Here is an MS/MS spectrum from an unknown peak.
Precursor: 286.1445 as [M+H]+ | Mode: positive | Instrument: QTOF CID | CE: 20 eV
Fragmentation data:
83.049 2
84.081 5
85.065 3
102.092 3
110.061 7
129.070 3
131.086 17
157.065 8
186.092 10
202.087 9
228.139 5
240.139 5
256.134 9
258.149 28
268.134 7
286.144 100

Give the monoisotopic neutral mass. 285.1365. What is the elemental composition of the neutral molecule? C17H19NO3. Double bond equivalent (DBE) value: 9. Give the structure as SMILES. O=C1CC2(CCc3ccccc32)C(=O)N1CC1CCOC1.
